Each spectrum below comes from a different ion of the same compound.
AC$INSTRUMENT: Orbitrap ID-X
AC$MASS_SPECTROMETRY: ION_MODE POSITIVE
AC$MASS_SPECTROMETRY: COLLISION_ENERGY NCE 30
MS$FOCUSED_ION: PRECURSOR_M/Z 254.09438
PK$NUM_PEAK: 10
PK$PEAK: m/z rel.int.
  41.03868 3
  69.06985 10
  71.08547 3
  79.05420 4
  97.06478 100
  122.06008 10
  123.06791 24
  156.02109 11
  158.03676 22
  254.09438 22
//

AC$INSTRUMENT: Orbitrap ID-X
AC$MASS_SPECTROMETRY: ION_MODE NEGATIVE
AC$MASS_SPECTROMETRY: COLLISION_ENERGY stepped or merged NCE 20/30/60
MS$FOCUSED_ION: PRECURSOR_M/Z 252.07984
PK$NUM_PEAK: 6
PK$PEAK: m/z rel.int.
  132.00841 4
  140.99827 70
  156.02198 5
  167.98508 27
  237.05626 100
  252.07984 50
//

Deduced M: 253.0871 from 254.09438 as [M+H]+; 253.0871 from 252.07984 as [M-H]-.
Question: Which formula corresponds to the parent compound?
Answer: C13H16ClNO2
Question: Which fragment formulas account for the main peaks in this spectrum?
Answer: from the [M+H]+ precursor, 158.03676 C7H9ClNO+, 156.02109 C7H7ClNO+, 123.06791 C7H9NO+, 97.06478 C6H9O+, 69.06985 C5H9+
Question: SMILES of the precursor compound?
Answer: COc1ccc(NC(=O)C2CC2(C)C)cc1Cl
